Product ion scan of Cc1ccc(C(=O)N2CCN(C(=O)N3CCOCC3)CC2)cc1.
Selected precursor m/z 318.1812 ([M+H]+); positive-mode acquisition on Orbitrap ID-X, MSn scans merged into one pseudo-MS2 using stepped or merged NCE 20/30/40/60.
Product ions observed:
mz,intensity
41.039,3
42.034,6
63.023,3
65.038,78
70.029,11
91.054,100
109.065,18
114.055,9
119.049,80
119.060,23
249.123,5
318.181,13
